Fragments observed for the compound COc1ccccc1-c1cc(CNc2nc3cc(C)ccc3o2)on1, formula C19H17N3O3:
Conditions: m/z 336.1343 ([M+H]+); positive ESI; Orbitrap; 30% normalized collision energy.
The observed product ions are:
strong (>30%): 146.0597 161.0706 174.0547 175.0864 203.0813
medium (5-30%): 124.0753 134.0597 148.0753 149.0706 160.0754 188.0705 189.0656 255.1128 336.1343
weak (<5%): 163.0863 176.0705 185.0707 236.0944 267.1127 288.0895
